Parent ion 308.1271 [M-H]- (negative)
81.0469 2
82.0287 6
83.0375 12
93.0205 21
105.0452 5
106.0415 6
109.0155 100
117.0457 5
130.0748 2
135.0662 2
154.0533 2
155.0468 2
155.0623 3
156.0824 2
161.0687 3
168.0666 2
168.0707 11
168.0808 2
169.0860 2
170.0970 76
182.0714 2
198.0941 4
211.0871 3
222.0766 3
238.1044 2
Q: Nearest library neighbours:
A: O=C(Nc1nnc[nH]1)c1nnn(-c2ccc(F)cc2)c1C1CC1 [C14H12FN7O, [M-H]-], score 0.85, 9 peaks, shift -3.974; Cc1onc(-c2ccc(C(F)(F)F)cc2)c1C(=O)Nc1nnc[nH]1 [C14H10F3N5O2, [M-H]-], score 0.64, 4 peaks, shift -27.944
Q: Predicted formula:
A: C15H15N7O
Q: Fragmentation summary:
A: 168.0707 C11H8N2-; 155.0623 C10H7N2-; 109.0155 C3HN4O-; 106.0415 C5H4N3-; 93.0205 C3HN4-; 83.0375 C2H3N4-
Q: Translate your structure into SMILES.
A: Cc1ccc(-n2nnc(C(=O)Nc3nnc[nH]3)c2C2CC2)cc1
Q: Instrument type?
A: Bruker timsTOF Pro 2
Q: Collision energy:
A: 40 eV
Q: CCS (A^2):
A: 179.0
